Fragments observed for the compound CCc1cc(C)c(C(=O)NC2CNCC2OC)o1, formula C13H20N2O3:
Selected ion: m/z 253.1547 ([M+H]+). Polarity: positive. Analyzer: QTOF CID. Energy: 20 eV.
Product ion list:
- above 30% of base peak: 137.060 [C8H9O2+] / 154.087 [C8H12NO2+] / 221.129 [C12H17N2O2+] / 253.155 [C13H21N2O3+]
- 5-30%: 68.049 [C4H6N+] / 100.076 [C5H10NO+] / 143.082 [C6H11N2O2+] / 177.102 [C10H13N2O+]
Collision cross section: 163.9
